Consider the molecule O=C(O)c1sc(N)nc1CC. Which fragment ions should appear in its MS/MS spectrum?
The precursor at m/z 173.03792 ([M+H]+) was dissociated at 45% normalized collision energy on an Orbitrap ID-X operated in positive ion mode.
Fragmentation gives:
ProductMz|height|annotation
43.02900|16|
44.97926|19|
53.03842|7|
58.99482|9|
68.04926|11|
69.03326|7|
72.00261|6|
85.01045|48|
87.01354|51|
87.02610|26|
102.03705|25|
114.02452|100|C4H6N2S+
127.03230|6|C5H7N2S+
129.04799|60|C5H9N2S+
158.01444|28|C5H6N2O2S+
173.03808|43|C6H9N2O2S+
